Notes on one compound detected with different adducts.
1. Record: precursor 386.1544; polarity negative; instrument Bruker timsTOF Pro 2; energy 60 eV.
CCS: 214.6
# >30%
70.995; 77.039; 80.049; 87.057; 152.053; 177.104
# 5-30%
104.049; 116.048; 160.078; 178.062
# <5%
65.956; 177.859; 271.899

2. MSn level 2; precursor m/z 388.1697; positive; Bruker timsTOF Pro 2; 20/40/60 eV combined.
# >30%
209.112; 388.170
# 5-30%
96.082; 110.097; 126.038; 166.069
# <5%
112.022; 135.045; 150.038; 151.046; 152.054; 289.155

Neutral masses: 387.1617 from 386.1544 as [M-H]-; 387.1624 from 388.1697 as [M+H]+.
Provide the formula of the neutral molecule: C20H25N3O3S. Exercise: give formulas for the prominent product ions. from the [M+H]+ precursor, 209.112 C11H17N2S+, 166.069 C9H12NS+, 126.038 C6H8NS+, 110.097 C7H12N+, 96.082 C6H10N+. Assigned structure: Cc1csc(C2CCCN(C(C)C(=O)NCc3ccc(C(=O)O)cc3)C2)n1.
